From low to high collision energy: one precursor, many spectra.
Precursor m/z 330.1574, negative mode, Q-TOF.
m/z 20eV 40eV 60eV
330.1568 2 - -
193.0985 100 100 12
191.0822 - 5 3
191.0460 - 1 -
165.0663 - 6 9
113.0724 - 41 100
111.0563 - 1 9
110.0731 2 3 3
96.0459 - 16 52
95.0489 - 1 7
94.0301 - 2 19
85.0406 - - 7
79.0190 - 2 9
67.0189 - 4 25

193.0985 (C10H13N2O2-) dominates at low energy and 113.0724 (C5H9N2O-) at high energy.
Question: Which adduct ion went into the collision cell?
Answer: [M-H]-
Question: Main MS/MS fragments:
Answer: 193.0985 C10H13N2O2-, 113.0724 C5H9N2O-, 96.0459 C5H6NO-, 94.0301 C5H4NO-, 67.0189 C4H3O-
Question: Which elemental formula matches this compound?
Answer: C16H21N5O3
Question: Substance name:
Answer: N1-(1,3-dimethyl-1H-pyrazol-5-yl)-N2-[(furan-2-yl)methyl]pyrrolidine-1,2-dicarboxamide
Question: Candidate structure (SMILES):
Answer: Cc1cc(NC(=O)N2CCCC2C(=O)NCc2ccco2)n(C)n1
